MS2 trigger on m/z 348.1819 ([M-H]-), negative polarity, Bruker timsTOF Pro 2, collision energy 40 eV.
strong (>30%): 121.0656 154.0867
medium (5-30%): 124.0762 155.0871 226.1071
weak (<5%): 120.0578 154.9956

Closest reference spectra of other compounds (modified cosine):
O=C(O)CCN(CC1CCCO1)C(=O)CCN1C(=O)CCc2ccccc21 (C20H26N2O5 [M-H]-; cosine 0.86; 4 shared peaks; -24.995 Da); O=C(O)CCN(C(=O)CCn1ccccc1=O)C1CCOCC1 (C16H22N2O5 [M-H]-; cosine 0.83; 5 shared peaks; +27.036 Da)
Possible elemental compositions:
C19H27NO5 (+0.7 ppm), C16H28FNO6 (-2.5 ppm), C19H28ClN3O (-8.3 ppm), C15H23N7O3 (+8.4 ppm); 31 CHNOPSFCl formulas within 10 ppm
MolecularFormula:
C19H27NO5
Looking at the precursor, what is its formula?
C19H26NO5-
Exam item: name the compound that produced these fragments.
3-[3-(2,3-dimethylphenoxy)-N-(oxan-4-yl)propanamido]propanoic acid
Resolved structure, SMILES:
Cc1cccc(OCCC(=O)N(CCC(=O)O)C2CCOCC2)c1C
